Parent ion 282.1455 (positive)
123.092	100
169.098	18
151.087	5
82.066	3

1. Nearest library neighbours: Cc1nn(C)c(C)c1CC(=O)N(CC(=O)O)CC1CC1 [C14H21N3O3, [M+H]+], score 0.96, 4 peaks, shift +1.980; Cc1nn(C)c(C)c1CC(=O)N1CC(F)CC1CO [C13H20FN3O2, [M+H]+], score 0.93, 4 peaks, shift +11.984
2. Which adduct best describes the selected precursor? [M+H]+
3. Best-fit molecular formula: C13H19N3O4
4. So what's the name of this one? 4-[2-(1,3,5-trimethyl-1H-pyrazol-4-yl)acetyl]morpholine-3-carboxylic acid
5. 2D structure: Cc1nn(C)c(C)c1CC(=O)N1CCOCC1C(=O)O
6. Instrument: Bruker timsTOF Pro 2
7. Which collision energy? 40 eV
8. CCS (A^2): 166.8
